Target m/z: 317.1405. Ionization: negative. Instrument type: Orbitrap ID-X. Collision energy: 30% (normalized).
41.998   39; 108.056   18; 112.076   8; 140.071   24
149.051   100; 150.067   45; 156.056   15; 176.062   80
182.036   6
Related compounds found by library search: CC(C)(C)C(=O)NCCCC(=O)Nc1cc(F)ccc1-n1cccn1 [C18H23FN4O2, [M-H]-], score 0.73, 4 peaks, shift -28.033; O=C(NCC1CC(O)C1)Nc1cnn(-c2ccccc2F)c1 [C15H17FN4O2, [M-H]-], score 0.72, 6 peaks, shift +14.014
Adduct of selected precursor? [M-H]-
What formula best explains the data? C16H19FN4O2
Can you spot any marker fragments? 41.998 = cyanate
Key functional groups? alcohol; urea; benzene ring; pyrazole; aryl fluoride
Resolved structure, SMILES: O=C(Nc1cnn(-c2ccccc2F)c1)NC1CCC(O)CC1
Identify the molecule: 3-[1-(2-fluorophenyl)-1H-pyrazol-4-yl]-1-[(1r,4r)-4-hydroxycyclohexyl]urea
